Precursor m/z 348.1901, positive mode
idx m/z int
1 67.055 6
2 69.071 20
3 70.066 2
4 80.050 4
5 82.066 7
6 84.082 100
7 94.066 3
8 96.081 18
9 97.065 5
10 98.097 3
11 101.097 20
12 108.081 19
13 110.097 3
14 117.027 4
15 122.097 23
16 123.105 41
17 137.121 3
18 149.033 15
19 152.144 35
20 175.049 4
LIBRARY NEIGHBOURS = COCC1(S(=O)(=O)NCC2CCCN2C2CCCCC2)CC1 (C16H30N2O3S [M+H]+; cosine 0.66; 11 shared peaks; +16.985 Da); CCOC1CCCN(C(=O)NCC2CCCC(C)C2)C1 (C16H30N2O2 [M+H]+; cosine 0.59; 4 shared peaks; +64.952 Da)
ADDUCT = [M+H]+
CANDIDATE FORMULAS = C18H28ClF2NO (+0.2 ppm), C9H24F3N9S (+0.2 ppm), C16H24F3N3O2 (+2.2 ppm), C14H29F3NO3P (-2.6 ppm), C16H27F2N3OS (-4.2 ppm); 37 CHNOPSFCl formulas within 10 ppm
FORMULA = C16H24F3N3O2
PRECURSOR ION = C16H25F3N3O2+
SMILES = CCC(C)C(OC)C(=O)N1CCCC(n2ccc(C(F)(F)F)n2)C1
INSTRUMENT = Bruker timsTOF Pro 2
COLLISION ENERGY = 60 eV
CCS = 171.3
